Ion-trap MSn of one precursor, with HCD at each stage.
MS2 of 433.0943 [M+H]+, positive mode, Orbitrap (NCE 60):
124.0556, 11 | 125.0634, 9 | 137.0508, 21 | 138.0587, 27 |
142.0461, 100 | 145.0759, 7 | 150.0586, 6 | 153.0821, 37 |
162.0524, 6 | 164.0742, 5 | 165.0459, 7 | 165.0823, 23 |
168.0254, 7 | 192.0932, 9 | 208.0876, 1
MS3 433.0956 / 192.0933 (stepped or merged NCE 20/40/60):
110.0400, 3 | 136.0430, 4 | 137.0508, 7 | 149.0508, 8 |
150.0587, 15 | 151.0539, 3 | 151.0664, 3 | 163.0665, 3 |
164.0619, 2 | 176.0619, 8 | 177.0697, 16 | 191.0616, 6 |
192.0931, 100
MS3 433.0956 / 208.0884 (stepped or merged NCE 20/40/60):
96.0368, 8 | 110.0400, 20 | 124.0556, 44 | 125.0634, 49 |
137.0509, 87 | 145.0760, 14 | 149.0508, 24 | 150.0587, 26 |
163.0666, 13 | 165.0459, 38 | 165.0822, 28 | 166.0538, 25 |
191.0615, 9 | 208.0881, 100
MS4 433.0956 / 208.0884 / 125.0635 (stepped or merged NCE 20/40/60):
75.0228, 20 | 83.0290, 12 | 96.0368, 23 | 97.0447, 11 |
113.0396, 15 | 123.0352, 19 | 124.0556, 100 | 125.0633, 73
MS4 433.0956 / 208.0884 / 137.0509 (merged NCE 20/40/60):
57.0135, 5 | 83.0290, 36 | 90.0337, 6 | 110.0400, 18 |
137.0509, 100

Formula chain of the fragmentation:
C17H17F4N4O3S+, minus C7H6F3NO3S gives C10H11FN3+
C17H17F4N4O3S+, minus C7H6F3NO2S gives C10H11FN3O+, minus C3H3N2O gives C7H8FN+
C17H17F4N4O3S+, minus C7H6F3NO2S gives C10H11FN3O+, minus C3H5NO gives C7H6FN2+
FORMULA	C17H16F4N4O3S
SMILES	CN1c2ccc(F)cc2N(CCNC(=O)Nc2ccccc2C(F)(F)F)S1(=O)=O
